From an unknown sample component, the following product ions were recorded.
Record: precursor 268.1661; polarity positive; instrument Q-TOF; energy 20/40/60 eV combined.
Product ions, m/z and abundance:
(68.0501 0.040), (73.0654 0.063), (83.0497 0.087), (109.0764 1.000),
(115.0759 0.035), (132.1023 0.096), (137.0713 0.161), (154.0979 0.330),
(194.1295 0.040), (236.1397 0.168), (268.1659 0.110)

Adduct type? [M+H]+. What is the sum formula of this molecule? C13H21N3O3. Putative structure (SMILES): COC(=O)CC(C)(C)NC(=O)Cc1c(C)n[nH]c1C.
